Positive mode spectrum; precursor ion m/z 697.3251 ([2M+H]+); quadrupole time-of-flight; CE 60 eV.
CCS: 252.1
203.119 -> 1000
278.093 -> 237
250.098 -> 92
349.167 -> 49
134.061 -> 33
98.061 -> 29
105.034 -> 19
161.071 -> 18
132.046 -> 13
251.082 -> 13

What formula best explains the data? C20H20N4O2
Suggested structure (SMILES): O=C(c1cccc(NCc2noc(-c3ccccc3)n2)c1)N1CCCC1
